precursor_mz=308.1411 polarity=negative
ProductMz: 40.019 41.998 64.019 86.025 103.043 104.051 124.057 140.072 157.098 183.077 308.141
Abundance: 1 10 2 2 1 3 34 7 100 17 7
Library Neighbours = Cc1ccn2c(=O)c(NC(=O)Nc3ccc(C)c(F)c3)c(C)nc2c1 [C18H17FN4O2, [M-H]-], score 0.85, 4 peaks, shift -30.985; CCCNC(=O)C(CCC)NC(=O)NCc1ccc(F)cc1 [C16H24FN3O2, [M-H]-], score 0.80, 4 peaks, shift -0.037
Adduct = [M-H]-
Formula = C15H20FN3O3
Precursor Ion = C15H19FN3O3-
Smiles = Cc1cc(F)cc(NC(=O)NC2CCN(CC(=O)O)CC2)c1
Instrument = Orbitrap ID-X, MSn scans merged into one pseudo-MS2
Collision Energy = merged NCE 20/30/40/60
